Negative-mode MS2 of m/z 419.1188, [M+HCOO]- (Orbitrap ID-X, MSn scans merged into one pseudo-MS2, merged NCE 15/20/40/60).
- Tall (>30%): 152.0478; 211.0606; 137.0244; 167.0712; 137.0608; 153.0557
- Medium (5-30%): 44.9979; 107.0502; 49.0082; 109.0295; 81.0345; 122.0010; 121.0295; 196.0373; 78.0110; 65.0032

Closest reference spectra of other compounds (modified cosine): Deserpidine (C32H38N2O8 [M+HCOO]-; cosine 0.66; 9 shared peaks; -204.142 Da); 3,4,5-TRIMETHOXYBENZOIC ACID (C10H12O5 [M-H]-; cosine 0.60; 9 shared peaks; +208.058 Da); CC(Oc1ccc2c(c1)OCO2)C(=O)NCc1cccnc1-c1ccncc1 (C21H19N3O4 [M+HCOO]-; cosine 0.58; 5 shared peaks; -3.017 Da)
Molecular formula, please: C16H22O10
Fragment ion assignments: 211.0606 C10H11O5-; 167.0712 C9H11O3-; 153.0557 C8H9O3-; 152.0478 C8H8O3-; 137.0608 C8H9O2-
What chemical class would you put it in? Tannins / Hydrolyzable tannins
Structure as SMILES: COc1cc(C(=O)OC2OC(CO)C(O)C(O)C2O)cc(OC)c1OC
Best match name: C16H22O10
